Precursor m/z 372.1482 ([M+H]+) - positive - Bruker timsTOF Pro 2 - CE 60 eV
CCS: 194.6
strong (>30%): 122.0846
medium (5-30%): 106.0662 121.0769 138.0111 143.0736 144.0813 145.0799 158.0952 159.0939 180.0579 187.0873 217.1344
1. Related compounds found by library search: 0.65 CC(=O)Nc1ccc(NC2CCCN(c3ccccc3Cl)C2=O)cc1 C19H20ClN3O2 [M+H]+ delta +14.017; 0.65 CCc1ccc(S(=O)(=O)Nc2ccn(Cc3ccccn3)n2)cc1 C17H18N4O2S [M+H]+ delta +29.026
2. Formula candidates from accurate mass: C10H22F5N5O2S (-1.4 ppm), C20H22ClN3O2 (+2.3 ppm), C15H28ClFNO4P (-5.2 ppm), C13H16F3N9O (-5.6 ppm), C16H26N3O3PS (-6.3 ppm); 77 CHNOPSFCl formulas within 10 ppm
3. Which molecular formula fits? C20H22ClN3O2
4. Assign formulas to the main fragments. 217.1344 C13H17N2O+; 180.0579 C10H11ClN+; 138.0111 C7H5ClN+; 122.0846 C7H10N2+; 121.0769 C7H9N2+
5. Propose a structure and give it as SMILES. CC(=O)Nc1ccc(NC2CCCN(c3ccccc3Cl)C2=O)cc1C
6. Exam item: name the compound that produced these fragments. N-(4-{[1-(2-chlorophenyl)-2-oxopiperidin-3-yl]amino}-2-methylphenyl)acetamide
